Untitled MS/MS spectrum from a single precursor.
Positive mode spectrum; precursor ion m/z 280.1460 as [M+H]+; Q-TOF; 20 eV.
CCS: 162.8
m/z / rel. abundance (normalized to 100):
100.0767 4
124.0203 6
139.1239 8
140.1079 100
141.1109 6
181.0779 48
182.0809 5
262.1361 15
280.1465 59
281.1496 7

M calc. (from [M+H]+): 280.1460 - 1.0073 = 279.1387 Da
Accurate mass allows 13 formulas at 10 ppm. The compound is C14H18FN3O2 (+1.5 ppm, 7 rings plus double bonds).
Going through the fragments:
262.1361 C14H17FN3O+, loss of water (H2O)
181.0779 C9H10FN2O+, loss of C5H9NO
140.1079 C8H14NO+, loss of C6H5FN2O
139.1239 C8H15N2+, loss of C6H4FNO2
124.0203 C6H3FNO+, loss of C8H16N2O
Fragment-to-structure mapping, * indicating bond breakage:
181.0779 *C(C)CNC(=O)c1ccncc1F
140.1079 *CC(C)N1CCCCC1=O
124.0203 *C(=O)c1ccncc1F
These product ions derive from CC(CNC(=O)c1ccncc1F)N1CCCCC1=O, molecular formula C14H18FN3O2.
